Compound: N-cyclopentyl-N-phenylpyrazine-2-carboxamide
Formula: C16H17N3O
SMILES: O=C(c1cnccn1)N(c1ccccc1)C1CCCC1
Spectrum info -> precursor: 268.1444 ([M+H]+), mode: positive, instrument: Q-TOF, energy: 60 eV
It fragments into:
strong (>30%): 77.040 [C6H5+] 79.030 [C4H3N2+]
medium (5-30%): 182.071 [C11H8N3+]
Ion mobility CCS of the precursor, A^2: 158.7
